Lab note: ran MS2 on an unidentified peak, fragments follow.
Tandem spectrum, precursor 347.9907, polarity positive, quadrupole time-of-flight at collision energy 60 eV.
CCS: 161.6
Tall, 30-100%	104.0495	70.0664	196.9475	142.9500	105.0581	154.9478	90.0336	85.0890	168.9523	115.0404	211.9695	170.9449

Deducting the [M+H]+ adduct from the precursor gives 347.9907 - 1.0073 = 346.9834 Da.
Allowing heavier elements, C12H14BrNO4S fits at +2.1 ppm (RDBE 6).
Sub-formulas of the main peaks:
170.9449 C6H4BrO+, loss of C6H11NO3S
154.9478 C6H4Br+, loss of C6H11NO4S
85.0890 C5H11N+, loss of C7H4BrO4S
70.0664 C4H8N+, loss of C8H7BrO4S
Structural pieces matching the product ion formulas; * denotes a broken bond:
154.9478 *c1ccc(Br)cc1*
85.0890 *N(C)CC(=C)C
The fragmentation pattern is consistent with O=C(O)c1ccc(Br)cc1S(=O)(=O)N(C)CC(=C)C, formula C12H14BrNO4S.
